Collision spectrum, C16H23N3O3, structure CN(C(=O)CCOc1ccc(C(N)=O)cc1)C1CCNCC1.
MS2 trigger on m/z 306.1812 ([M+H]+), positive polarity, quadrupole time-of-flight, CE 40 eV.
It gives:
82.066 5 C5H8N+
84.082 100 C5H10N+
86.061 16 C4H8NO+
107.050 9 C7H7O+
115.124 4 C6H15N2+
121.029 7 C7H5O2+
138.056 16 C7H8NO2+
149.060 18 C9H9O2+
169.134 9 C9H17N2O+
175.040 6 C10H7O3+
192.066 5 C10H10NO3+
206.082 6 C11H12NO3+
223.108 2 C11H15N2O3+
